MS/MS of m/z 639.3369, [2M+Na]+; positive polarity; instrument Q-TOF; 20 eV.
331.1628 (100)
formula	C16H24N2O4
